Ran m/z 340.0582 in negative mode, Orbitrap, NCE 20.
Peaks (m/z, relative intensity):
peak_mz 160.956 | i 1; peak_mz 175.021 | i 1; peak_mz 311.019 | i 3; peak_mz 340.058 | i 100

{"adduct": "[M-H]-", "candidate_formulas": "C17H15N3OS2 (-0.5 ppm), C12H18F2NO4PS (-2.2 ppm), C11H12ClF4N5O (-3.4 ppm); 48 CHNOPSFCl formulas within 5 ppm", "formula": "C17H15N3OS2", "groups": "amide; thioether; benzene ring; pyridine; thiazole", "smiles": "CCSc1ccc(C(=O)Nc2nc(-c3cccnc3)cs2)cc1"}
